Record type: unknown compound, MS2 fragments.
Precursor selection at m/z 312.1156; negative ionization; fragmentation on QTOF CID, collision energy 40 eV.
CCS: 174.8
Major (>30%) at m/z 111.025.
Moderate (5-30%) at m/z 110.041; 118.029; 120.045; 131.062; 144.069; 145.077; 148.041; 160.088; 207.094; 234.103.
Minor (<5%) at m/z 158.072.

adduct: [M-H]-
neutral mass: 313.1227
fragments: 234.103 C15H12N3-; 160.088 C9H10N3-; 148.041 C8H6NO2-; 120.045 C7H6NO-; 111.025 C6H4FO-
formula: C17H16FN3O2
groups: amide, benzene ring, imidazole, aryl fluoride
smiles: Cc1ccc2[nH]c(CNC(=O)COc3ccccc3F)nc2c1
